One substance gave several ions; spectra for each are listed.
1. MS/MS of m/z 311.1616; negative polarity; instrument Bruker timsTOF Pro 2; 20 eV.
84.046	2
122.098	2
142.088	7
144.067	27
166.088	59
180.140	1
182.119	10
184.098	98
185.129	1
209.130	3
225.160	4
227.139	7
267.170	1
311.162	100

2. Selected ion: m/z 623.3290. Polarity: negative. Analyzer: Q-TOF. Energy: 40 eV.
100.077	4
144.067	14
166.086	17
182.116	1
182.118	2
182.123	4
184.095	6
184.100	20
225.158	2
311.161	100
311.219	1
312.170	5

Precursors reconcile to 312.1689 from 311.1616 as [M-H]-, 312.1681 from 623.3290 as [2M-H]-.
{"formula": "C15H24N2O5", "fragments": "from the [M-H]- precursor, 184.098 C9H14NO3-, 182.119 C10H16NO2-, 166.088 C9H12NO2-, 144.067 C6H10NO3-, 142.088 C7H12NO2-", "smiles": "CC(=O)NC(C(=O)N1CCOC(CC(=O)O)C1)C1CCCC1", "name": "2-[4-(2-cyclopentyl-2-acetamidoacetyl)morpholin-2-yl]acetic acid"}
